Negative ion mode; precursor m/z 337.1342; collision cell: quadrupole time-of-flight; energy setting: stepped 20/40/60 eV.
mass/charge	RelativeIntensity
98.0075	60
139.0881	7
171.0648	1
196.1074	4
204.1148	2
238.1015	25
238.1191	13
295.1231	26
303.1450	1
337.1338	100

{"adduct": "[M-H]-", "neutral_mass": "338.1413", "formula": "C15H22N4O3S", "name": "2-acetamido-N-({[1-(4-methyl-1,3-thiazol-2-yl)cyclopentyl]carbamoyl}methyl)acetamide", "smiles": "CC(=O)NCC(=O)NCC(=O)NC1(c2nc(C)cs2)CCCC1"}
